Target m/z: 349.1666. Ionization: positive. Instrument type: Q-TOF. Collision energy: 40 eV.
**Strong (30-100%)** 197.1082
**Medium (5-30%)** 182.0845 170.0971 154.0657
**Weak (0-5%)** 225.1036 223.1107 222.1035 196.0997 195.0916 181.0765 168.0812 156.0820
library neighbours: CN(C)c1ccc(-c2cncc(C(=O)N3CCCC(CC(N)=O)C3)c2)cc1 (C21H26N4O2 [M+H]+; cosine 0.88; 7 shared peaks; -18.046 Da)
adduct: [M+H]+
neutral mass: 348.1586
candidate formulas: C11H22FN8O2P (+1.7 ppm), C20H20N4O2 (+2.0 ppm), C19H24O6 (+5.8 ppm), C18H30Cl2O2 (-8.5 ppm), C18H19F3N4 (+9.0 ppm); 63 CHNOPSFCl formulas within 10 ppm
formula: C20H20N4O2
groups: amide; aniline nitrogen; benzene ring; pyridine
smiles: c1(-c2cncc(C(=O)NCc3cccc(=O)[nH]3)c2)ccc(N(C)C)cc1
